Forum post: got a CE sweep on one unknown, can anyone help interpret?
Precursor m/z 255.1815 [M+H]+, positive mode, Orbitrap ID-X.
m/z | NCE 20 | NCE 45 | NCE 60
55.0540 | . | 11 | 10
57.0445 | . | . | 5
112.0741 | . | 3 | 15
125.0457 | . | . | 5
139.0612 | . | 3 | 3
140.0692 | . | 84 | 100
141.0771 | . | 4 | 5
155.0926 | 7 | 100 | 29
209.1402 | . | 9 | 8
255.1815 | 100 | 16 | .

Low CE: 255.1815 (C12H23N4O2+) most intense. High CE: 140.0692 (C5H8N4O+) most intense.
- Main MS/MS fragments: 155.0926 C6H11N4O+, 140.0692 C5H8N4O+, 112.0741 C4H8N4+, 55.0540 C4H7+
- Deduce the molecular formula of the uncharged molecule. C12H22N4O2
- Write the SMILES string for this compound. CCCCC(CO)Nc1nc(NC)ncc1OC
- Substance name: Interferon receptor agonist
